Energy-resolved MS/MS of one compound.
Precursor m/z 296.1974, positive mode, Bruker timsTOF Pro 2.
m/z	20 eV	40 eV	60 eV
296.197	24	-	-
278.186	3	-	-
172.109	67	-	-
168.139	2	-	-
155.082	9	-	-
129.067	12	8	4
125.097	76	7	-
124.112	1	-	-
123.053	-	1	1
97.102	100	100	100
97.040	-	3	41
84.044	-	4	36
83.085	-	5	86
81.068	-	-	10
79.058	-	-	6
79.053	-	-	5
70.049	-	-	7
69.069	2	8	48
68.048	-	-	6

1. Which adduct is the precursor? [M+H]+
2. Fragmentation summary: 172.109 C7H14N3O2+, 129.067 C5H9N2O2+, 125.097 C8H13O+, 97.102 C7H13+, 97.040 C4H5N2O+, 84.044 C4H6NO+, 83.085 C6H11+, 81.068 C6H9+
3. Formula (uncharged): C15H25N3O3
4. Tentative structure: C(COC)c1noc(C(C)NC(=O)CC2CCCCC2)n1
5. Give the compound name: 2-cyclohexyl-N-{1-[3-(2-methoxyethyl)-1,2,4-oxadiazol-5-yl]ethyl}acetamide
